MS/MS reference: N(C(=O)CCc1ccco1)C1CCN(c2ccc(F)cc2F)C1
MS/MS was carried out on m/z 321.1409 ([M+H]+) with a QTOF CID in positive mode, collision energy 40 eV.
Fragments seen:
|Product m/z|rel. int.|Ion|
|---:|---:|---:|
|182.0783|100|C10H10F2N+|
|81.0339|54|C5H5O+|
|140.0313|25|C7H4F2N+|
|142.0468|10|C7H6F2N+|
|199.1045|6|C10H13F2N2+|
|180.0622|6|C10H8F2N+|
|95.0496|3|C6H7O+|
|154.0463|3|C8H6F2N+|
Ion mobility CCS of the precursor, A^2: 169.1
